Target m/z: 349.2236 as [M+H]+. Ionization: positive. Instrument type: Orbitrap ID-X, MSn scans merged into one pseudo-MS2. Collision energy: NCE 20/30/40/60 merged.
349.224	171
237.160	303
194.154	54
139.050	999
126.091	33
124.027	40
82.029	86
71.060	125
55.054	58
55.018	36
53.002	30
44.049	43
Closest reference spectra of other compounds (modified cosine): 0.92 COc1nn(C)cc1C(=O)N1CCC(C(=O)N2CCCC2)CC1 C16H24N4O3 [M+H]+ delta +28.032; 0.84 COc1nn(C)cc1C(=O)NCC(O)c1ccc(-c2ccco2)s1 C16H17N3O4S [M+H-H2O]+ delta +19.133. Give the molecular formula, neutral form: C18H28N4O3. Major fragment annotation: 237.160 C13H21N2O2+, 139.050 C6H7N2O2+, 82.029 C4H4NO+, 71.060 C3H7N2+, 55.054 C4H7+. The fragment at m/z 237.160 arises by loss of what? C5H8N2O. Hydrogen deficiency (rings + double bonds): 7. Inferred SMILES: N1(C(=O)C2CCN(C(=O)c3cn(C)nc3OC)CC2)CCCC(C)C1.
